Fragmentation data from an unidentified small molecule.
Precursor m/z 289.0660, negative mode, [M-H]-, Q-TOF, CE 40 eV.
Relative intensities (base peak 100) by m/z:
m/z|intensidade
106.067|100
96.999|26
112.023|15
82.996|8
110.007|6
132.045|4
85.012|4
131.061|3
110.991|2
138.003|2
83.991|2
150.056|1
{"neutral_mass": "290.0725", "formula": "C14H14N2O3S", "rdbe": "9", "groups": "carboxylic acid, amide, benzene ring, thiazole", "smiles": "C(CC(=O)Nc1ccc(C(=O)O)c(C)c1)c1cscn1"}
